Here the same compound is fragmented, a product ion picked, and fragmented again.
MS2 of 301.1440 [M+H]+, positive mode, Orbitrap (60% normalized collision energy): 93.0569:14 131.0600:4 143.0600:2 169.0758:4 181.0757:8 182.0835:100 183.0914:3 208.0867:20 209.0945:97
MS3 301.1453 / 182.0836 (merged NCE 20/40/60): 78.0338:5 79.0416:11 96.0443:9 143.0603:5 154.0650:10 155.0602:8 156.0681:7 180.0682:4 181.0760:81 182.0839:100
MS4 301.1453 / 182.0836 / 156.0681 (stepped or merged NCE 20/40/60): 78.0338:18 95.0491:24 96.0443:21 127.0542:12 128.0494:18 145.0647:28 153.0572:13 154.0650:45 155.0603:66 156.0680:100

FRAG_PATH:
C19H17N4+, minus C7H7N2 gives C12H10N2+, minus C2H2 gives C10H8N2+
Formula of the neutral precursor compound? C19H16N4
SMILES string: c1cncc(CNc2ccc(-c3cn4ccccc4n3)cc2)c1
